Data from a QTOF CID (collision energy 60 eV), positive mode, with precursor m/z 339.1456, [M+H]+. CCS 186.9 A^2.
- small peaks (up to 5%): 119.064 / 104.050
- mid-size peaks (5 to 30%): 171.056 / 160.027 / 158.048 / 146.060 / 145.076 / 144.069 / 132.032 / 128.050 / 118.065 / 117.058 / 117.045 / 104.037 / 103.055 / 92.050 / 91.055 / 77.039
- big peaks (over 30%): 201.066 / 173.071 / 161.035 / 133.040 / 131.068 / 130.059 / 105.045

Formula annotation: C18H18N4O3
Compound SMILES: CN(Cc1cccc(=O)[nH]1)C(=O)c1ccc2c(c1)[nH]c(=O)n2C1CC1
